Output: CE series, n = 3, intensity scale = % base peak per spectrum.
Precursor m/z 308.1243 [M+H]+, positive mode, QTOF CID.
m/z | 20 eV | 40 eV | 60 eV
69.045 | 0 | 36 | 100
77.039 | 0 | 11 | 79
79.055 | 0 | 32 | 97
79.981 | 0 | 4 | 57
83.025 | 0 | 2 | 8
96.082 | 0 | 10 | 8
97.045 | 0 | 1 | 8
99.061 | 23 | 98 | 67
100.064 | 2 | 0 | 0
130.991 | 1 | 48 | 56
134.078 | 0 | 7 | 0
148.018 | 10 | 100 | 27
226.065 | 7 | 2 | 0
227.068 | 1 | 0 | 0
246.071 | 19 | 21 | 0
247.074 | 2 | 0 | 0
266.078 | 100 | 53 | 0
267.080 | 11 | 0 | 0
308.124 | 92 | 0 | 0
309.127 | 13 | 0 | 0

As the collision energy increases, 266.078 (C9H14F2N3O2S+) gives way to 69.045 (C3H5N2+) as the dominant ion.
Fragments: 266.078 C9H14F2N3O2S+; 246.071 C9H13FN3O2S+; 130.991 C3H3N2O2S+; 99.061 C6H8F+; 79.981 H2NO2S+; 79.055 C6H7+; 69.045 C3H5N2+
Formula: C12H19F2N3O2S
Smiles: CC(C)n1cc(S(=O)(=O)NC2CCC(F)(F)CC2)cn1
